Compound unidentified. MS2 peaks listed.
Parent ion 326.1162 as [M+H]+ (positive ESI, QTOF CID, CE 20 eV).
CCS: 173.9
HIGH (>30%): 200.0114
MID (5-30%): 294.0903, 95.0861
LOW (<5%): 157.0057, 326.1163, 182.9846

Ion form [M+H]+; neutral M computed as 326.1162 - 1.0073 = 325.1089.
Taking C16H20ClNO4 from the 54 candidates at 10 ppm (+2.6 ppm error, RDBE 7).
Interpreting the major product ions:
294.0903 C15H17ClNO3+, loss of methanol (CH4O)
200.0114 C8H7ClNO3+, loss of C8H14O
157.0057 C7H6ClO2+, loss of C9H15NO2
95.0861 C7H11+, loss of C9H10ClNO4
Fragment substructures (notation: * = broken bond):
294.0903 *CCC1(NC(=O)c2cc(Cl)c3c(c2)OCO3)CCCC1
200.0114 *NC(=O)c1cc(Cl)c2c(c1)OCO2
157.0057 *c1cc(Cl)c2c(c1)OCO2
95.0861 *CCC1(*)CCCC1
This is 7-chloro-N-[1-(2-methoxyethyl)cyclopentyl]-1,3-dioxaindane-5-carboxamide (C16H20ClNO4): COCCC1(NC(=O)c2cc(Cl)c3c(c2)OCO3)CCCC1
